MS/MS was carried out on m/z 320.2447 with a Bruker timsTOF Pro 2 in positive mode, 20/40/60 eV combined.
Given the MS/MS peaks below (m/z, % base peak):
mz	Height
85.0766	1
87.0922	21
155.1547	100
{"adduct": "[M+H]+", "neutral_mass": "319.2372", "formula": "C17H29N5O", "fragments": "155.1547 C9H19N2+, 87.0922 C4H11N2+", "smiles": "CC(C)Cn1cc(NC(=O)N2CCN(C3CCCC3)CC2)cn1"}
